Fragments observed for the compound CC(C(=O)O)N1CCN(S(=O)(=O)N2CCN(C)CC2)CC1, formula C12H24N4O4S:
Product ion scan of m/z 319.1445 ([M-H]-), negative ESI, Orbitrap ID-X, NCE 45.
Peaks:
63.9619, 100 = O2S- / 64.9697, 96 = HO2S- / 68.0500, 6 = C4H6N- /
70.0292, 4 = C3H4NO- / 70.0657, 11 = C4H8N- / 78.9727, 3 = HNO2S- /
79.9568, 16 = O3S- / 80.9646, 11 / 91.9806, 77 = CH2NO2S- /
139.0871, 80 = C7H11N2O- / 141.0664, 42 = C6H9N2O2- / 163.0540, 13 = C5H11N2O2S- /
175.0539, 7 = C6H11N2O2S- / 177.0696, 23 = C6H13N2O2S- / 178.0648, 23 = C5H12N3O2S- /
191.0486, 3 = C6H11N2O3S- / 204.0807, 3 = C7H14N3O2S- / 219.0439, 12 = C7H11N2O4S- /
247.1225, 4 = C9H19N4O2S- / 275.1541, 90 = C11H23N4O2S-
